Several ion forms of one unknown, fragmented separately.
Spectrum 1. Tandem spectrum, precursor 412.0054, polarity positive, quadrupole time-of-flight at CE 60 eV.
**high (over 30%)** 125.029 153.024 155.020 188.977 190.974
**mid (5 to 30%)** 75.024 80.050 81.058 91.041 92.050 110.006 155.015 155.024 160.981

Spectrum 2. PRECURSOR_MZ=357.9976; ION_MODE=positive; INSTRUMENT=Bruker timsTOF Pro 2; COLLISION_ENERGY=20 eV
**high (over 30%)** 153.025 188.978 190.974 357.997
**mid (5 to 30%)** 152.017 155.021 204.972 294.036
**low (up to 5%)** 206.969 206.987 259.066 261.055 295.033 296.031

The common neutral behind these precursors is 389.0162 from 412.0054 as [M+Na]+, 389.0165 from 357.9976 as [M+H-CH3OH]+.
FORMULA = C15H16ClNO5S2
FRAGMENTS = from the [M+Na]+ precursor, 155.015 C7H7O2S+, 153.024 C7H7NOS+, 75.024 C6H3+
SMILES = s1c(C)c(C)c(C(=O)OC)c1NS(=O)(=O)c1ccc(OC)c(Cl)c1
